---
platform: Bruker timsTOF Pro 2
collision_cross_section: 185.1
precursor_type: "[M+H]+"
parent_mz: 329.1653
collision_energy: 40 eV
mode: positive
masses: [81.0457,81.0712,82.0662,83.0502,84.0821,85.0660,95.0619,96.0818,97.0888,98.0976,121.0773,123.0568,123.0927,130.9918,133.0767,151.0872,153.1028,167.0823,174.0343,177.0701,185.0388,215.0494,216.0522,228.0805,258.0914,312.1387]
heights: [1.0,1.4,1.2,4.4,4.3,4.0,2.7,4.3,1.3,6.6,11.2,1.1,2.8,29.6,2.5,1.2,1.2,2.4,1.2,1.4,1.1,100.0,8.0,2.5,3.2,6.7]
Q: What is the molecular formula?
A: C14H24N4O3S
Q: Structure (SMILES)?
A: C1COCCC1n1cc(S(=O)(=O)N2CCCCC2CN)cn1
Q: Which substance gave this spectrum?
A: 1-(1-{[1-(oxan-4-yl)-1H-pyrazol-4-yl]sulfonyl}piperidin-2-yl)methanamine
